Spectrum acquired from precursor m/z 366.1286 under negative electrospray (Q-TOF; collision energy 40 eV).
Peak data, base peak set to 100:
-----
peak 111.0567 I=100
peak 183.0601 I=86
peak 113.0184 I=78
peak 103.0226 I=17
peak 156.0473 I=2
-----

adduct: [M-H]-
neutral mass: 367.1354
formula: C20H21N3O2S
precursor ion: C20H20N3O2S-
fragments: 183.0601 C8H11N2OS-; 113.0184 C4H5N2S-
smiles: Cc1ccc2ccccc2c1NC(=O)Cc1csc(NC(=O)C(C)C)n1
